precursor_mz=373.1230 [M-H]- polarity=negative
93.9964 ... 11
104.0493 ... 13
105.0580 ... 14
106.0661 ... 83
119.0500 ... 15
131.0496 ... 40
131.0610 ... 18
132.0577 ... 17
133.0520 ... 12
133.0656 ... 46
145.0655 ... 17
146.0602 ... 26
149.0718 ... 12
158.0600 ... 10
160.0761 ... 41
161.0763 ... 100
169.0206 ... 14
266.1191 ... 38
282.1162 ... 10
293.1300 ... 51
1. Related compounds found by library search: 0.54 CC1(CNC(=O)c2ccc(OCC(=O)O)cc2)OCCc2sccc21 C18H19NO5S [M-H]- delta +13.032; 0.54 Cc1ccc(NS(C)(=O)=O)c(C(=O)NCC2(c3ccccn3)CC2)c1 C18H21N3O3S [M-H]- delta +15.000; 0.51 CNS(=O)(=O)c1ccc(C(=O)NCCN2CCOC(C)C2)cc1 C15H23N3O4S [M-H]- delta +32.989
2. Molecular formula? C19H22N2O4S
3. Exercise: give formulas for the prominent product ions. 266.1191 C17H16NO2-, 160.0761 C10H10NO-, 146.0602 C9H8NO-, 145.0655 C10H9O-, 133.0656 C9H9O-, 132.0577 C9H8O-, 131.0496 C9H7O-, 106.0661 C7H8N-
4. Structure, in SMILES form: CNS(=O)(=O)c1ccc(C(=O)N2CCc3ccc(OC)cc3CC2)cc1
5. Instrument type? Bruker timsTOF Pro 2
6. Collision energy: 60 eV
7. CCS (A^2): 199.8
